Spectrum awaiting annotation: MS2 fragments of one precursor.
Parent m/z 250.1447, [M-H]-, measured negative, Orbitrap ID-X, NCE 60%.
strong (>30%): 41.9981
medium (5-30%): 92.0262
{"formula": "C14H21NO3", "smiles": "COc1cccc(C(=O)NC(CO)CC(C)C)c1"}
